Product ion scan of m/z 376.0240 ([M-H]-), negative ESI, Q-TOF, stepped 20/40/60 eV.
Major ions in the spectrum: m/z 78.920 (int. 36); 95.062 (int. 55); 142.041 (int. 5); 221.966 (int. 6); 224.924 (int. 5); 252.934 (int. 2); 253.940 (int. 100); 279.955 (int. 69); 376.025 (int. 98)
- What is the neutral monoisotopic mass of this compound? 377.0310
- Write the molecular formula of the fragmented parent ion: C15H15BrN5S-
- List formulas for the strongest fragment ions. 279.955 C10H7BrN3S-; 253.940 C8H5BrN3S-; 221.966 C8H5BrN3-; 142.041 C8H4N3-; 95.062 C5H7N2-; 78.920 Br-
- Peak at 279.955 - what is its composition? C10H7BrN3S-
- To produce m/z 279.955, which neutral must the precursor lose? C5H8N2
- Candidate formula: C15H16BrN5S
- DBE: 10
- Groups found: thioether; benzene ring; pyrazole; aryl bromide
- Propose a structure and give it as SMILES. Cc1cc(C)n(CCSc2nnc(-c3ccccc3Br)[nH]2)n1
